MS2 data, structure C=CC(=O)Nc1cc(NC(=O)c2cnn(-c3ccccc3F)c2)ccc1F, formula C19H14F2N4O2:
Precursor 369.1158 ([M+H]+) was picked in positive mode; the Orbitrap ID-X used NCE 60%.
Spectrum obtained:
55.0175 2 C3H3O+
116.0491 2 C8H6N+
122.0398 6 C7H5FN+
133.0445 2
134.0397 6 C8H5FN+
136.0554 4 C8H7FN+
146.0399 2 C9H5FN+
161.0508 5 C9H6FN2+
162.0348 5 C9H5FNO+
163.0665 15 C9H8FN2+
189.0459 100 C10H6FN2O+
